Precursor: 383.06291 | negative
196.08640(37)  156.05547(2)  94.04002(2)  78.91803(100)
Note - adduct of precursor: [M-H]-
Enter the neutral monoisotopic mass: 384.0698
What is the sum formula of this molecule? C17H17BrN6
Molecule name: 6-bromo-5,7-dimethyl-N-[1-(pyrazin-2-yl)azetidin-3-yl]-1,8-naphthyridin-2-amine
Top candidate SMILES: C1(Nc2ccc3c(C)c(Br)c(C)nc3n2)CN(c2cnccn2)C1
Instrument: Orbitrap ID-X
Which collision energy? NCE 60
